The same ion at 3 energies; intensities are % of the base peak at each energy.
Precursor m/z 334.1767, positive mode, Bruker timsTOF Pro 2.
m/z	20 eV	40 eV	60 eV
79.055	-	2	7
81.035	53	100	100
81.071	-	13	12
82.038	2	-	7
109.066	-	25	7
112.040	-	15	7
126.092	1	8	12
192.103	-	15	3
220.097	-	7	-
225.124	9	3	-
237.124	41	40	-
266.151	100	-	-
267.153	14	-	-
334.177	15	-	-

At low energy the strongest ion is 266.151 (C13H20N3O3+), but at high energy 81.035 (C5H5O+) outgrows it.
{"adduct": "[M+H]+", "formula": "C17H23N3O4", "smiles": "CC1CCC(C(N)=O)CN1C(=O)C1CC(=O)N(Cc2ccco2)C1"}
